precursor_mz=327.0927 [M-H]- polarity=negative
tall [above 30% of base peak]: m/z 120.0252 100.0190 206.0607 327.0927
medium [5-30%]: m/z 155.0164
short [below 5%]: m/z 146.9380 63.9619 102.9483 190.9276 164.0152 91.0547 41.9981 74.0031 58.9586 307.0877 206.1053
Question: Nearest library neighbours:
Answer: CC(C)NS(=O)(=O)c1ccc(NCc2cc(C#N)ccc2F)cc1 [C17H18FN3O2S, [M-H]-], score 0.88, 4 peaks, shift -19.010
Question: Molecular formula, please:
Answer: C21H13FN2O
Question: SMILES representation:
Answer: c12ccccc1Cc1cc(NC(=O)c3ccc(C#N)cc3F)ccc1-2
Question: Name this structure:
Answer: 4-cyano-N-(9H-fluoren-2-yl)-2-fluorobenzamide
Question: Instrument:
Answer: Orbitrap ID-X
Question: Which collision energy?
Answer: NCE 20/30/60 merged
